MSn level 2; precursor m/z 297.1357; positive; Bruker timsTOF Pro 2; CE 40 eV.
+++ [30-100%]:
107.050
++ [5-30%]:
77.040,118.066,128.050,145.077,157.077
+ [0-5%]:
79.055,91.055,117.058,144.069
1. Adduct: [M+H]+
2. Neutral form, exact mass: 296.1273
3. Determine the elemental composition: C16H16N4O2
4. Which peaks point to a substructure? 107.050 = hydroxybenzyl; 91.055 = benzyl/tropylium; 77.040 = phenyl
5. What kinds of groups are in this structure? phenol; alcohol; aniline nitrogen; benzene ring
6. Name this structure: 4-[({4-[4-(hydroxymethyl)-1H-1,2,3-triazol-1-yl]phenyl}amino)methyl]phenol
7. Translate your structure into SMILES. c1cc(NCc2ccc(O)cc2)ccc1-n1cc(CO)nn1
